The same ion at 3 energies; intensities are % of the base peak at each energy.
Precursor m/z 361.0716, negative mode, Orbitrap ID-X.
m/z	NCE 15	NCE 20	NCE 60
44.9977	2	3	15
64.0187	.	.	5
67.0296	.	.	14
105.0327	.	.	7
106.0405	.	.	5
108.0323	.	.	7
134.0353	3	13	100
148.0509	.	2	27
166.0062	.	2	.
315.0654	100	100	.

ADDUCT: [M+HCOO]-
FRAGMENTS: 315.0654 C15H12ClN4O2-
FORMULA: C15H13ClN4O2
SMILES: Clc1ccc(CNC(=O)Cn2ccn3nccc3c2=O)cc1
